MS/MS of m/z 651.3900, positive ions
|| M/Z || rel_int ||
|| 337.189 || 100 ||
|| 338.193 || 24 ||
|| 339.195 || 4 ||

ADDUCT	[2M+Na]+
FORMULA	C19H26N2O2
INSTRUMENT	Bruker timsTOF Pro 2
COLLISION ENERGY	40 eV
CCS	258.6
